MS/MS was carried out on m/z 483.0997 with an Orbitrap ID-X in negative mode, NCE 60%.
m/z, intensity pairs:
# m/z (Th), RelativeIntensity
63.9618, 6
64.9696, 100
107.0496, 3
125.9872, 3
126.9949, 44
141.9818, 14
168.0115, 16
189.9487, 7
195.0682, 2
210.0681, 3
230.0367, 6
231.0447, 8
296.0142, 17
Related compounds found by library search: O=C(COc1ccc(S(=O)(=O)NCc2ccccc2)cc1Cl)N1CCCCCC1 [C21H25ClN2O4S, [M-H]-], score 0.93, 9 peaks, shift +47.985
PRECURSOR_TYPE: [M+HCOO]-
What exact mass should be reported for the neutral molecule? 438.1016
What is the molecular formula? C20H23ClN2O5S
Best-matching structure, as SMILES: O=C(COc1ccc(S(=O)(=O)NCc2ccccc2)cc1Cl)NCC1CCCO1
